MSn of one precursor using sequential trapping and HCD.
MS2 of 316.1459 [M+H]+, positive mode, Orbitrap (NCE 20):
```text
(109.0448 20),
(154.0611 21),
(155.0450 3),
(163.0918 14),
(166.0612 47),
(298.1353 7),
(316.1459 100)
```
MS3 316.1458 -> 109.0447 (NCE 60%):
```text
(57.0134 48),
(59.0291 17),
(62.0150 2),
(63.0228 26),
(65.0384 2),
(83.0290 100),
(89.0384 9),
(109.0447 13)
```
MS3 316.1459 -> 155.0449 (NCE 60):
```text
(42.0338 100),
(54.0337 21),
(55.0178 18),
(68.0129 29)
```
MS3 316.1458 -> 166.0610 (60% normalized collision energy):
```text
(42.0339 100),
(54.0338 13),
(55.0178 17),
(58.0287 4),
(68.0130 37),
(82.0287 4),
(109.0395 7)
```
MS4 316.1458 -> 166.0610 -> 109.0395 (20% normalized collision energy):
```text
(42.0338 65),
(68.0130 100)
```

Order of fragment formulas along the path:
C17H19FN3O2+ -(C10H13N3O2)-> C7H6F+
C17H19FN3O2+ -(C10H11F)-> C7H8N3O2+ -(C2H3NO)-> C5H5N2O+
formula: C17H18FN3O2
smiles: COc1cc(C(=O)N2CCCC2Cc2ccc(F)cc2)ncn1
